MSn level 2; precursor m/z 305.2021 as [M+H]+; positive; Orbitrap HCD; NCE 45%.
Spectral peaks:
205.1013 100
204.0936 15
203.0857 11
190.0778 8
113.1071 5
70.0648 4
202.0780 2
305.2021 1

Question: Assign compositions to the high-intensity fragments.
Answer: 205.1013 C16H13+, 204.0936 C16H12+, 203.0857 C16H11+, 190.0778 C15H10+, 113.1071 C6H13N2+, 70.0648 C4H8N+
Question: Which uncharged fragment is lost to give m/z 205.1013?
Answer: C5H12N2
Question: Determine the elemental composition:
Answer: C21H24N2
Question: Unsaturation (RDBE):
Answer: 11
Question: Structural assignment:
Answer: CN1CCN(CC2c3ccccc3C=Cc3ccccc32)CC1
